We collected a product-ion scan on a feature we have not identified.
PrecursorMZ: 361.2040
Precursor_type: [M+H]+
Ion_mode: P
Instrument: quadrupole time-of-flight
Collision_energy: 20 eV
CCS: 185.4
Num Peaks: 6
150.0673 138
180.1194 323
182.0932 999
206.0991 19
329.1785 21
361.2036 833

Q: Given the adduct [M+H]+, what is the neutral mass? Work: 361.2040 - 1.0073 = 360.1967 Da.
52 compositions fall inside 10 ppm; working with C19H25FN4O2 (+1.6 ppm; RDBE 9).
Which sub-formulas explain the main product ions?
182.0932 C8H12N3O2+, loss of C11H14FN
180.1194 C11H15FN+, loss of C8H11N3O2
Annotation: COCCc1cc(NC(=O)N2CCCC2Cc2cccc(F)c2)n(C)n1, C19H25FN4O2
Configuration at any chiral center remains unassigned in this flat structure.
